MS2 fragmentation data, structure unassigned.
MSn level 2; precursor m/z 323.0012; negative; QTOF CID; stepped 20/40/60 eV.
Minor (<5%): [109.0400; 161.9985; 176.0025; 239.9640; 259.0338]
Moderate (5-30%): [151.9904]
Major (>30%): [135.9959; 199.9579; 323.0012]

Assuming [M-H]-, subtracting the adduct gives 323.0012 + 1.0073 = 324.0085 Da for the neutral.
formula_candidates=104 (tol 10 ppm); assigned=C12H9ClN4O3S; error=+0.3 ppm; rdbe=10
Taking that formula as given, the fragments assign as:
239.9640 C8H3ClN3O2S-, loss of C4H5NO
199.9579 C7H3ClNO2S-, loss of C5H5N3O
135.9959 C7H3ClN-, loss of C5H5N3O3S
Suggested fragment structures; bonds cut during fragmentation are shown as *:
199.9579 *S(=O)(=O)c1ccc(C#N)cc1Cl
135.9959 *c1ccc(C#N)cc1Cl
Compound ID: 2-chloro-4-cyano-N-(5-cyclopropyl-1,2,4-oxadiazol-3-yl)benzene-1-sulfonamide; molecular formula C12H9ClN4O3S; SMILES N#Cc1ccc(S(=O)(=O)Nc2noc(C3CC3)n2)c(Cl)c1
